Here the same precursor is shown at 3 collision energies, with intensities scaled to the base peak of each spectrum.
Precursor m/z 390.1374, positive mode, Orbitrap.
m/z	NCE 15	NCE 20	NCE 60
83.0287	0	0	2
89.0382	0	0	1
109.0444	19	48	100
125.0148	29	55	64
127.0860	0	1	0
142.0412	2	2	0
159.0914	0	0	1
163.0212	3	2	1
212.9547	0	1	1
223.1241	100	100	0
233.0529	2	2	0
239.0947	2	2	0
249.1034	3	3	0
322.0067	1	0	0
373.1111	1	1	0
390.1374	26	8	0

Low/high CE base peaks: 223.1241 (C12H16FN2O+) / 109.0444 (C7H6F+).
{"adduct": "[M+H]+", "formula": "C20H21ClFN3O2", "smiles": "O=C(NCc1ccc(Cl)cc1)NCC1CC(=O)N(Cc2ccc(F)cc2)C1"}
